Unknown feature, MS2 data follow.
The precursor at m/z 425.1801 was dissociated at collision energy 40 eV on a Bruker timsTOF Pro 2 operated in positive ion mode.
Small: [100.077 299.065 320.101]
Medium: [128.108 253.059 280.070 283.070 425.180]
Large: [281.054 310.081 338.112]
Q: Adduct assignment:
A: [M+H]+
Q: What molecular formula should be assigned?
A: C20H23F3N4O3
Q: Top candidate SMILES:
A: Cc1cc(=O)c(C(=O)NCCCN2CCOCC2)nn1-c1ccccc1C(F)(F)F
